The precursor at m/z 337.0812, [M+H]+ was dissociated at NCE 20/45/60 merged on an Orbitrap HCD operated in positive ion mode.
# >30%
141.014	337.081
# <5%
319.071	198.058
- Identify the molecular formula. C16H14F2N2O2S
- Single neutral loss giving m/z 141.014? C9H12N2OS
- Identify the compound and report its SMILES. c1ccc(F)c(C(=O)Nc2nc3c(s2)C(=O)CC(C)(C)C3)c1F
